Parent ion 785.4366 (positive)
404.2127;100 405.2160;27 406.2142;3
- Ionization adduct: [2M+Na]+
- Calculate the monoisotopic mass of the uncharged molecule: 381.2228
- Proposed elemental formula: C20H29F2N3O2
- Which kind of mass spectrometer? Bruker timsTOF Pro 2
- Energy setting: 40 eV
- Collision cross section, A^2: 275.3
